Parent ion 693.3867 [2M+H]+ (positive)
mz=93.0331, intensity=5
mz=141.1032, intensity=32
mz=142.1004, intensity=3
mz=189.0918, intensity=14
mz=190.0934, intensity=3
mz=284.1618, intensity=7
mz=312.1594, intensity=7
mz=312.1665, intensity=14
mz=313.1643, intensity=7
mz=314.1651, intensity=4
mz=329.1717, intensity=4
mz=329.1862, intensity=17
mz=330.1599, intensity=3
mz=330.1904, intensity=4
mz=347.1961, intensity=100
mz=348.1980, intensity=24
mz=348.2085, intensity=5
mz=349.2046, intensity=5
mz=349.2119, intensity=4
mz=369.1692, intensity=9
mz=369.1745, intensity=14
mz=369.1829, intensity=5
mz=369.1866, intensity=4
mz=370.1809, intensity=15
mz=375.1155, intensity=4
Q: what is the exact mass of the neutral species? 346.1893. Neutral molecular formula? C19H26N2O4. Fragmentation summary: 347.1961 C19H27N2O4+, 329.1862 C19H25N2O3+, 312.1594 C19H22NO3+, 189.0918 C12H13O2+, 141.1032 C7H13N2O+. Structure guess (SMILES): NC(=O)CC1(O)CCCN(C(=O)c2cccc(OC3CCCC3)c2)C1. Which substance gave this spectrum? 2-{1-[3-(cyclopentyloxy)benzoyl]-3-hydroxypiperidin-3-yl}acetamide. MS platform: Bruker timsTOF Pro 2. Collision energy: 40 eV. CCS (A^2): 259.2.
